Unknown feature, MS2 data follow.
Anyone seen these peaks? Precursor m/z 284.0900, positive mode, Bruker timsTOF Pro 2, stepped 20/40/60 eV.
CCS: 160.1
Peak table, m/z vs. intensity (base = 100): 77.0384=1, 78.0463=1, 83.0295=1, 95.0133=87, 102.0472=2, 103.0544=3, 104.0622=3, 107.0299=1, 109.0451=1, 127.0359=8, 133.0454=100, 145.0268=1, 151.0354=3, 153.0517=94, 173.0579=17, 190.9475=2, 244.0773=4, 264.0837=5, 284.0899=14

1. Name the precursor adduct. [M+H]+
2. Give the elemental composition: C14H12F3NO2
3. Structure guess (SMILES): O=C(NCCc1ccc(C(F)(F)F)cc1)c1ccoc1
4. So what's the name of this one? N-{2-[4-(trifluoromethyl)phenyl]ethyl}furan-3-carboxamide
